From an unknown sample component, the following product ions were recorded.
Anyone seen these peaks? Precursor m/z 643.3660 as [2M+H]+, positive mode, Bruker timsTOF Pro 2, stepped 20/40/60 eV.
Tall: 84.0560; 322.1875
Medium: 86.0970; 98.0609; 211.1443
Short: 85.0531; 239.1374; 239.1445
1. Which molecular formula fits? C15H23N5O3
2. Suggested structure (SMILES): CC(C)CC(NC(=O)C1CCC(=O)N1C)C(=O)Nc1cc[nH]n1
3. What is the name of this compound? 4-methyl-2-[(1-methyl-5-oxopyrrolidin-2-yl)formamido]-N-(1H-pyrazol-3-yl)pentanamide
